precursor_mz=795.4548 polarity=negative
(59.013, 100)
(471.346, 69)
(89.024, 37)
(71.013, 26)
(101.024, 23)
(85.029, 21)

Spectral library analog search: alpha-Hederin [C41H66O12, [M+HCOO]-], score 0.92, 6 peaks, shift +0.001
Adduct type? [M+HCOO]-
Formula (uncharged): C41H66O12
Can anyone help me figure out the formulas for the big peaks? 471.346 C30H47O4-; 101.024 C4H5O3-; 89.024 C3H5O3-; 71.013 C3H3O2-; 59.013 C2H3O2-
Substructure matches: carboxylic acid, alcohol, glycoside, steroid-type tetracycle
Top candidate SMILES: C=C(C)C1CCC2(C(=O)O)CCC3(C)C(CCC4C5(C)CCC(OC6OCC(O)C(O)C6OC6OC(C)C(O)C(O)C6O)C(C)(CO)C5CCC43C)C12
Assigned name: Pulchinenoside A
MS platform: Orbitrap ID-X
CE: NCE 60
